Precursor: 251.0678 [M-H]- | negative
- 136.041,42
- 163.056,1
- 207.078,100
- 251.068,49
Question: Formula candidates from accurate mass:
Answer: C17H10F2 (+0.1 ppm), C7H8F4N6 (+1.7 ppm), C11H12N2O5 (+1.8 ppm), C12H13FN2OS (+7.2 ppm); 22 CHNOPSFCl formulas within 10 ppm
Question: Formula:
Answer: C11H12N2O5
Question: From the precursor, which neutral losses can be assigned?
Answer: CO2 (carbon dioxide) to 207.078
Question: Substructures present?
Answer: carboxylic acid; amide; pyridine
Question: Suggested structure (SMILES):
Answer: CC(NC(=O)c1ccc2c(n1)OCCO2)C(=O)O
Question: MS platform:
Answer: Bruker timsTOF Pro 2
Question: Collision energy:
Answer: 20/40/60 eV combined
Question: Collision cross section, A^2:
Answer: 166.9
